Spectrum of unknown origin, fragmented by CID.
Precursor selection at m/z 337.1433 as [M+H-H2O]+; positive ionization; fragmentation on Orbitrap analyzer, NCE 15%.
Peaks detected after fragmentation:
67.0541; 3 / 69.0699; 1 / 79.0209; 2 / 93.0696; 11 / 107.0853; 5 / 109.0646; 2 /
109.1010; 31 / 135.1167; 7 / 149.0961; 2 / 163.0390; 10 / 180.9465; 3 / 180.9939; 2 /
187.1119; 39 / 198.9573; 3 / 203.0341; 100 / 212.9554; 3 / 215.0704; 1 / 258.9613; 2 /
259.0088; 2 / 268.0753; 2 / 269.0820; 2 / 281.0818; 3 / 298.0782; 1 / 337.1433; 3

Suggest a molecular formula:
C21H22O5
Can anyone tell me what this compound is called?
Notopterol
Translate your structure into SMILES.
C(COc1c2ccoc2cc2oc(=O)ccc12)=C(C)CC(O)C=C(C)C
